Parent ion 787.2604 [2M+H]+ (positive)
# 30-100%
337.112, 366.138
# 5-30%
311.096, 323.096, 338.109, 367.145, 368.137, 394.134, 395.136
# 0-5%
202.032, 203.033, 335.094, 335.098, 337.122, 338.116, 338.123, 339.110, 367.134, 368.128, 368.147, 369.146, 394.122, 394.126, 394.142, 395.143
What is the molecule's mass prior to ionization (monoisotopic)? 393.1259
Provide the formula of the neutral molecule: C20H19N5O2S
Functional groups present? amide, lactam, benzene ring, pyridine, piperazine, thiazole
Proposed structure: O=C1CN(c2ccc(NC(=O)c3csc(Cc4ccccc4)n3)cn2)CCN1
Which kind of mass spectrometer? Bruker timsTOF Pro 2
Energy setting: 60 eV
CCS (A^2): 284.7
